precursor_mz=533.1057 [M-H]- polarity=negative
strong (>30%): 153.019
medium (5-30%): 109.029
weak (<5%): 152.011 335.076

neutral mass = 534.1140
formula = C22H27ClO13
precursor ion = C22H26ClO13-
smiles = O=C(OC1C2CC3OCC(O)(C1Cl)C2C(OC1OC(CO)C(O)C(O)C1O)O3)c1ccc(O)c(O)c1
instrument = Orbitrap ID-X
collision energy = NCE 45
